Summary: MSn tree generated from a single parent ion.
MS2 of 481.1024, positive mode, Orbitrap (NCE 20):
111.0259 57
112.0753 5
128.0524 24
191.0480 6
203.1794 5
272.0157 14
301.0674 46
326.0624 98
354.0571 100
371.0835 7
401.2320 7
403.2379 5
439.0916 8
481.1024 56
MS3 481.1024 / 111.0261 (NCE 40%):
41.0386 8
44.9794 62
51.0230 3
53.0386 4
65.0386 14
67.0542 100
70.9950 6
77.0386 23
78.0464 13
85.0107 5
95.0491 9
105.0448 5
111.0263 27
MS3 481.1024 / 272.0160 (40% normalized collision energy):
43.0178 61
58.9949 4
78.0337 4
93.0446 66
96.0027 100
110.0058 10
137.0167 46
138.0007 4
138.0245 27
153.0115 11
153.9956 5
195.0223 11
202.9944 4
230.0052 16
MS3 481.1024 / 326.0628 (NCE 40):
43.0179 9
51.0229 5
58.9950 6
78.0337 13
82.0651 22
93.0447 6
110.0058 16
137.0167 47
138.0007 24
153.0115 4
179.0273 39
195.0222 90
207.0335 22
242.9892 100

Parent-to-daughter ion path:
C20H25N4O4S3+, minus C14H18N4O4S2 gives C6H7S+
C20H25N4O4S3+, minus C11H15NOS gives C9H10N3O3S2+
C20H25N4O4S3+, minus C7H9NOS gives C13H16N3O3S2+
{"adduct": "[M+H]+", "formula": "C20H24N4O4S3", "smiles": "C1CC(C(=O)NCCc2cccs2)CCN1S(=O)(=O)c1cc(-c2noc(C)n2)sc1C"}
